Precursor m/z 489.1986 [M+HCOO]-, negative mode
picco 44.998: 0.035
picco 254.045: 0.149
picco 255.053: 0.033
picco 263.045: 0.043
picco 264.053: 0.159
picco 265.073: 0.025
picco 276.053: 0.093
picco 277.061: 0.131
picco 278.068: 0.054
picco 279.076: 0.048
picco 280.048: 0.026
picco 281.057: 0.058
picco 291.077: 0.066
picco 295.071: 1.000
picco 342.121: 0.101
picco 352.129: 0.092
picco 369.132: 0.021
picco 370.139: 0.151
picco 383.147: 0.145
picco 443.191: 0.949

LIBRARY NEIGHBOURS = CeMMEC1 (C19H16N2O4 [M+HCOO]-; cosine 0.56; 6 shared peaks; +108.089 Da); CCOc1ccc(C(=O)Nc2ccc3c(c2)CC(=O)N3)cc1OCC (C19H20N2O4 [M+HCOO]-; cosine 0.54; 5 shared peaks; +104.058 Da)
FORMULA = C22H28N4O6
FRAGMENTS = 443.191 C22H27N4O6-; 370.139 C19H20N3O5-; 352.129 C19H18N3O4-; 295.071 C16H11N2O4-; 277.061 C16H9N2O3-
SMILES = O=C1c2c(O)ccc(O)c2C(=O)c2c(NCCNCCO)ccc(NCCNCCO)c21
NAME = mitoxantrone
INSTRUMENT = Orbitrap ID-X
COLLISION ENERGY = merged NCE 15/20/60
